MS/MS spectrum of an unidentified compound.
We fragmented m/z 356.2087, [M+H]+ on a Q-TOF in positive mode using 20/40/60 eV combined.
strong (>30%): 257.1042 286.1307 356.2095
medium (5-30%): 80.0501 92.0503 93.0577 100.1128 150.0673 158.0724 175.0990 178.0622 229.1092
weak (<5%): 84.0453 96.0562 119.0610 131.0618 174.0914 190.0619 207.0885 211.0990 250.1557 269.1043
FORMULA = C19H25N5O2
GROUPS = amide; lactam; pyridine; pyrazole
SMILES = CCC(CC)N1CC(C(=O)Nc2cnn(Cc3ccncc3)c2)CC1=O
